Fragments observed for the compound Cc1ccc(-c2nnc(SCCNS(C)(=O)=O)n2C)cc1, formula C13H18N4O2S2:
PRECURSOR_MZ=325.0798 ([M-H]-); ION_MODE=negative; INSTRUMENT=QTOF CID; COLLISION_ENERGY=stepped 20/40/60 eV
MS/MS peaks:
172.088 [28]; 189.035 [8]; 204.061 [100]
